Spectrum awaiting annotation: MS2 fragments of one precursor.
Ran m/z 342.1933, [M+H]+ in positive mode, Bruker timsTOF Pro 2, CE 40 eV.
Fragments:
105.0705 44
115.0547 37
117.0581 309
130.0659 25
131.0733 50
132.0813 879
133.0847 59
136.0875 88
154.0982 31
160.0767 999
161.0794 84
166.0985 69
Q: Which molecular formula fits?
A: C18H23N5O2
Q: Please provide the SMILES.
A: Cc1nnc(C2OCCC2CNC(=O)c2ccc(C3CC3)nc2C)[nH]1
